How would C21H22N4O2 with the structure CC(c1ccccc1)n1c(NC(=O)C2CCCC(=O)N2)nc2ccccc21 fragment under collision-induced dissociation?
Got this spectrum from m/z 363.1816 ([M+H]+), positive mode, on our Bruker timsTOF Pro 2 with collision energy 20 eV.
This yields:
# Major [30-100%]
259.1194
# Moderate [5-30%]
105.0699,363.1816
# Minor [0-5%]
134.0716,214.0977
CCS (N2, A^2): 181.6
